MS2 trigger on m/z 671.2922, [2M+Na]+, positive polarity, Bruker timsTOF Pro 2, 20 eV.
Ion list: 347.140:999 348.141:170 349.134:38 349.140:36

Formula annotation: C16H24N2O3S. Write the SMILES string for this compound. Cc1ccc(S(=O)(=O)N2CCC3(CCOC3)C2)cc1N(C)C.
